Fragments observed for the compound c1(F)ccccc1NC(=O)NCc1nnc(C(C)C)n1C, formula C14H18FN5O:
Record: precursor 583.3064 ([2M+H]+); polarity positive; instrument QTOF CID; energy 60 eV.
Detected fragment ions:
tall	138.103,155.130,181.108
short	126.100
